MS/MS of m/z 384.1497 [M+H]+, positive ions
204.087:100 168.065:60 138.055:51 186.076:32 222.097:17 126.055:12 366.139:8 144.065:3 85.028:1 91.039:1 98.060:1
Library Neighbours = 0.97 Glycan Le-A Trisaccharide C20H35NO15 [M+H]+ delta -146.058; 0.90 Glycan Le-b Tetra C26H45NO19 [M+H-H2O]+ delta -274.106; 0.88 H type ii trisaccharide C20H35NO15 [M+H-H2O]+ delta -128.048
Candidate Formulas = C14H25NO11 (-0.9 ppm), C12H26F4N3O2PS (+1.2 ppm), C14H16F3N9O (-1.5 ppm), C19H27ClNO3P (+1.9 ppm), C17H23FN3O4P (+3.7 ppm); 48 CHNOPSFCl formulas within 5 ppm
Formula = C14H25NO11
Fragments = 366.139 C14H24NO10+; 222.097 C8H16NO6+; 204.087 C8H14NO5+; 186.076 C8H12NO4+; 168.065 C8H10NO3+; 138.055 C7H8NO2+; 126.055 C6H8NO2+
Class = Organooxygen compounds
Smiles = CC(=O)NC1C(O)OC(CO)C(OC2OC(CO)C(O)C(O)C2O)C1O
Name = N-acetyllactosamine
Instrument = Orbitrap ID-X
Collision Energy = NCE 20%
